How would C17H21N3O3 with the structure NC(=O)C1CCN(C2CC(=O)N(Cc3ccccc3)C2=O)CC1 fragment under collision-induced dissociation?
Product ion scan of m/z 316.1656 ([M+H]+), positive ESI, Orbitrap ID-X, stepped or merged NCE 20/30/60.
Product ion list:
#M/Z  rel. int.  ion
55.054  0.05  C4H7+
67.054  0.02  C5H7+
68.049  0.02  C4H6N+
82.065  0.07  C5H8N+
83.073  0.06  C5H9N+
91.054  0.68  C7H7+
93.057  0.18  C6H7N+
95.049  0.02  C6H7O+
110.023  0.02  C5H4NO2+
110.060  0.05  C6H8NO+
110.096  0.03  C7H12N+
111.068  0.04  C6H9NO+
124.075  0.03  C7H10NO+
217.097  0.13  C12H13N2O2+
271.144  0.17  C16H19N2O2+
281.129  0.04  C17H17N2O2+
299.139  1.00  C17H19N2O3+
316.165  0.38  C17H22N3O3+
